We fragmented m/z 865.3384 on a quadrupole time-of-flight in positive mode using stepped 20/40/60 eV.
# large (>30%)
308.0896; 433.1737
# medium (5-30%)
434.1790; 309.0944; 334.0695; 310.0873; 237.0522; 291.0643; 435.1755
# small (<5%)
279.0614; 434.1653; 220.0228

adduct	[2M+H]+
formula	C21H28N4O2S2
precursor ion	C42H57N8O4S4+
name	1-cyclohexyl-3-{3-[2-(2-methyl-1,3-thiazol-4-yl)-4H,5H,6H,7H-thieno[3,2-c]pyridin-5-yl]-3-oxopropyl}urea
smiles	Cc1nc(-c2cc3c(s2)CCN(C(=O)CCNC(=O)NC2CCCCC2)C3)cs1
